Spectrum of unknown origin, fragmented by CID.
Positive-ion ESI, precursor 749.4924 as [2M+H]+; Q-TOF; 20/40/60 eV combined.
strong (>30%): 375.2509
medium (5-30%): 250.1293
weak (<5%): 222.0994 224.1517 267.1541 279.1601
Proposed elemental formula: C19H30N6O2. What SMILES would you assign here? CN(Cc1cc(=O)[nH]c(N)n1)C1CCN(C(=O)NCC2(C3CC3)CCC2)C1.
